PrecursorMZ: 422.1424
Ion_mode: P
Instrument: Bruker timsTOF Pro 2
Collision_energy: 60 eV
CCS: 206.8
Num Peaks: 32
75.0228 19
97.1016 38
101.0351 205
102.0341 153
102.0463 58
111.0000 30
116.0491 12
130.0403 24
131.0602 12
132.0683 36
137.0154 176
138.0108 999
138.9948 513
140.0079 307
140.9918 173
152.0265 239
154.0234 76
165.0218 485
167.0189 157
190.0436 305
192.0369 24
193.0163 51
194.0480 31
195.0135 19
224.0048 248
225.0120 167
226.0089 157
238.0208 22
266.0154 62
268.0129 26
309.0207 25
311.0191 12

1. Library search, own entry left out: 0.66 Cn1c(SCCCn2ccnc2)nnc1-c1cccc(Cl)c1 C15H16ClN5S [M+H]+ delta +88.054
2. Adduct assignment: [M+H]+
3. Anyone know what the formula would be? C19H24ClN5O2S
4. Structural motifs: amide, imide, urea, thioether, benzene ring, aryl chloride
5. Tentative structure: CC1CCCCC1NC(=O)NC(=O)CSc1nnc(-c2ccccc2Cl)n1C
6. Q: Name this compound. 3-(2-{[5-(2-chlorophenyl)-4-methyl-4H-1,2,4-triazol-3-yl]sulfanyl}acetyl)-1-(2-methylcyclohexyl)urea
